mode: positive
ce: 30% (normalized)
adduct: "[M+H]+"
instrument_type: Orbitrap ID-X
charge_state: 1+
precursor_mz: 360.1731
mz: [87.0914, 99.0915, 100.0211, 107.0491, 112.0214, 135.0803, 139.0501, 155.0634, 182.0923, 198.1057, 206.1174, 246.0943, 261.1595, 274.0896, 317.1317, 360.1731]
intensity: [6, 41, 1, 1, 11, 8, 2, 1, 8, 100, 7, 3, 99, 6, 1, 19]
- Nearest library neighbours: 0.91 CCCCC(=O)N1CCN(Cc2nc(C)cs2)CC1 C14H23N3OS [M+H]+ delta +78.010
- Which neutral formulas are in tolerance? C11H29N5O4S2 (-0.8 ppm), C18H27ClFNO3 (-1.5 ppm), C19H25N3O2S (-2.6 ppm), C14H28F2NO5P (-4.2 ppm), C27H21N (-4.4 ppm); 34 CHNOPSFCl formulas within 5 ppm
- Identify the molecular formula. C19H25N3O2S
- Assign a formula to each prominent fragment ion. 261.1595 C15H21N2O2+; 198.1057 C9H16N3S+; 135.0803 C9H11O+; 112.0214 C5H6NS+; 99.0915 C5H11N2+
- In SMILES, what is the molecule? CCOc1ccc(CC(=O)N2CCN(Cc3nc(C)cs3)CC2)cc1
- Library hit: 2-(4-ethoxyphenyl)-1-(4-((4-methylthiazol-2-yl)methyl)piperazin-1-yl)ethanone
